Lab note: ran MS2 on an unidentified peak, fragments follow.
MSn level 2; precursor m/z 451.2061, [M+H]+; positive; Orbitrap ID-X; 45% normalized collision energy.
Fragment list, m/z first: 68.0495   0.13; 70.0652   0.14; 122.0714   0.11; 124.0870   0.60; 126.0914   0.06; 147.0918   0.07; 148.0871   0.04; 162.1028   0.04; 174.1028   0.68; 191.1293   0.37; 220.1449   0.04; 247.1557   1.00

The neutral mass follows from [M+H]+ as 451.2061 - 1.0073 = 450.1988 Da.
Elemental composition C21H25F3N6O2 (-0.6 ppm, RDBE 11), picked from 97 formulas within 5 ppm.
MS2 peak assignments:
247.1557 C13H19N4O+, loss of C8H7F3N2O
191.1293 C10H15N4+, loss of C11H11F3N2O2
174.1028 C10H12N3+, loss of C11H14F3N3O2
147.0918 C9H11N2+, loss of C12H15F3N4O2
122.0714 C6H8N3+, loss of C15H18F3N3O2
70.0652 C4H8N+, loss of C17H18F3N5O2; pyrrolinium (proline/pyrrolidine immonium)
68.0495 C4H6N+, loss of C17H20F3N5O2
Portions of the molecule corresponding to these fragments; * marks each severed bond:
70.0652 *C1CCN(*)C1
68.0495 *C1CCN(*)C1
Thus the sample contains Leniolisib (C21H25F3N6O2), drawn as CCC(=O)N1CCC(Nc2ncnc3c2CN(c2cnc(OC)c(C(F)(F)F)c2)CC3)C1.
Similar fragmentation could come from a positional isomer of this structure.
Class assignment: Organoheterocyclic compounds > Pyridopyrimidines
